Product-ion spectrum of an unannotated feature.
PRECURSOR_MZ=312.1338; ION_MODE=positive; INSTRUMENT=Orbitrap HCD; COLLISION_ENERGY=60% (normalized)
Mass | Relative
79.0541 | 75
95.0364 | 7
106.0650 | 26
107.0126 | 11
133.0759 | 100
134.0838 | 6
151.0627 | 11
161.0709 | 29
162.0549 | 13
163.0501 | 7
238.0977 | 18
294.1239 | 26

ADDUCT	[M+H]+
NEUTRAL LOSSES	H2O (water) to 294.1239
FORMULA	C17H17N3O3
SMILES	O1CCOc2ccc(NC(=O)c3ncnc4c3CCCC4)cc21
